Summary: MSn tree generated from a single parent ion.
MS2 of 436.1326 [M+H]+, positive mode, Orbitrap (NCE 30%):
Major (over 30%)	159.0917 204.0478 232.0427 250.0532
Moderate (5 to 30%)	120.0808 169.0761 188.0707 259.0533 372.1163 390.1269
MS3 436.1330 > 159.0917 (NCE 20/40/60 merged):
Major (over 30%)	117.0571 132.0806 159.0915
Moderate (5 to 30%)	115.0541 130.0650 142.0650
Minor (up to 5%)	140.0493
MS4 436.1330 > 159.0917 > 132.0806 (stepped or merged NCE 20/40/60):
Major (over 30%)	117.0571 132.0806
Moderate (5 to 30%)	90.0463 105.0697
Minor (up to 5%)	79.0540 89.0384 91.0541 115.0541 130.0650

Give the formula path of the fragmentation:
C23H22N3O4S+ -(C13H11NO4S)-> C10H11N2+ -(CHN)-> C9H10N+
FORMULA: C23H21N3O4S
SMILES: COc1ccc(-c2nc(CC(=O)NC(Cc3c[nH]c4ccccc34)C(=O)O)cs2)cc1
